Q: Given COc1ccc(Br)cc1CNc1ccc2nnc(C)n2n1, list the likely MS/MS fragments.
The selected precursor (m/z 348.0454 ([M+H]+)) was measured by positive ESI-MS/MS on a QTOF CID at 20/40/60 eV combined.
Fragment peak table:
mzs = np.array([89.0386,90.0465,92.0621,122.0590,135.0671,149.0702,168.9654,198.9626,198.9753,200.9682,348.0458])
intensities = np.array([10,23,9,6,97,20,32,9,13,22,100])
label = ["C7H5+","C7H6+","C7H8+","","C6H7N4+","","C7H6Br+","","C8H8BrO+","","C14H15BrN5O+"]
CCS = 172.6
